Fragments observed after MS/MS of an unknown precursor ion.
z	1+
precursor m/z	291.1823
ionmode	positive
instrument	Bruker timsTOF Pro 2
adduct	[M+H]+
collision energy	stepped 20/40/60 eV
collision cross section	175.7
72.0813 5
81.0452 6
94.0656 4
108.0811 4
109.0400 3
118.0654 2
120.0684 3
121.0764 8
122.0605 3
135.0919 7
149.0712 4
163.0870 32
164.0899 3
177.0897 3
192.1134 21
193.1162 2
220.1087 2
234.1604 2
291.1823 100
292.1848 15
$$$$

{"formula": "C15H22N4O2", "smiles": "CC(C)(C)c1ncc(C(=O)N2CC(=O)NCC2(C)C)cn1"}
